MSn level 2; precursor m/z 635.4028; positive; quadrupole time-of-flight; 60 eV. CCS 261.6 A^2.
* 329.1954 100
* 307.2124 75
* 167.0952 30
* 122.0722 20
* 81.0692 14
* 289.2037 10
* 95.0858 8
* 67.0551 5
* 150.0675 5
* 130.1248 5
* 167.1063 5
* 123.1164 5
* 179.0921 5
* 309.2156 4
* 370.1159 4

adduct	[2M+Na]+
formula	C16H26N4O2
precursor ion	C32H52N8NaO4+
groups	amide, alcohol, pyrimidine
name	N-(1-cyclohexyl-3-hydroxypropyl)-6-methyl-2-(methylamino)pyrimidine-4-carboxamide
smiles	CNc1nc(C)cc(C(=O)NC(CCO)C2CCCCC2)n1
